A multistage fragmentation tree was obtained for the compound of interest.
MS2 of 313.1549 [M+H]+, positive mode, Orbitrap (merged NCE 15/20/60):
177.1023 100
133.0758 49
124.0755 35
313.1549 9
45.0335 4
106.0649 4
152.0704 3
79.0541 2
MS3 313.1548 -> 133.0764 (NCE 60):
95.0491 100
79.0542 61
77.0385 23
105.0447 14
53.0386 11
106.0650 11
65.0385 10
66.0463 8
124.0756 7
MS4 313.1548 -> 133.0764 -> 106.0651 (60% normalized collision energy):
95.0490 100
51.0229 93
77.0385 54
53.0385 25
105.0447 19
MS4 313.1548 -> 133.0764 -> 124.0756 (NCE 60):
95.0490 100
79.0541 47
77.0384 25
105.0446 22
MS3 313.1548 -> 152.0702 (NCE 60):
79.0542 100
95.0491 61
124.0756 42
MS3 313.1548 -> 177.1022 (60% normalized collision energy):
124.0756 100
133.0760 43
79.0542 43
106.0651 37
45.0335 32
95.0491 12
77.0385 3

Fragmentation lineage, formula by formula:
C18H21N2O3+ -(C10H12O3)-> C8H9N2+ -(CHN)-> C7H8N+
C18H21N2O3+ -(C10H11NO)-> C8H10NO2+
C18H21N2O3+ -(C8H8O2)-> C10H13N2O+
Question: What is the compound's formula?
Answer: C18H20N2O3
Question: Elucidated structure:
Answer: COc1ccc2c(c1)OCCN(C(=O)c1ncc(C)cc1C)C2
